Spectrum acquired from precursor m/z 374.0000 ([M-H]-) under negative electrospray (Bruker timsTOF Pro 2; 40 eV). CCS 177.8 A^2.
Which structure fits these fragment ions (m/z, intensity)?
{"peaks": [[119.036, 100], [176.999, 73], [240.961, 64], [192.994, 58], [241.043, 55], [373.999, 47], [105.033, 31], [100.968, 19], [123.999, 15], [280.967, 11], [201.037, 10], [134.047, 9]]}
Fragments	240.961 C7H4F3O2S2-; 176.999 C7H4F3S-; 134.047 C5H4N5-; 119.036 C5H3N4-; 100.968 CF3S-
Formula	C12H8F3N5O2S2
Groups	sulfonamide, thioether, benzene ring, pyrimidine, trifluoromethyl
Smiles	O=S(=O)(Nc1nc2ncccn2n1)c1ccc(SC(F)(F)F)cc1
